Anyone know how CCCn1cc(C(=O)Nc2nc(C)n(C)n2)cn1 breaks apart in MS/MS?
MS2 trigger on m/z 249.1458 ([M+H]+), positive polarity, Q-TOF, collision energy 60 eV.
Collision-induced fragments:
strong (>30%): 95.024 [C4H3N2O+]
medium (5-30%): 94.041 [C4H4N3+] 189.089 [C8H9N6+]
weak (<5%): 68.014 69.045 [C3H5N2+] 106.040 [C5H4N3+]
CCS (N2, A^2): 161.4
